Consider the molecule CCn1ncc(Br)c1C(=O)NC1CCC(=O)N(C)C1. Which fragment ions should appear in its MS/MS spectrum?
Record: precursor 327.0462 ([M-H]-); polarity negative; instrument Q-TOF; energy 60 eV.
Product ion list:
- BIG PEAKS: 78.920 [Br-] 144.941 [C3H2BrN2-]
- MID-SIZE PEAKS: 116.922 145.961
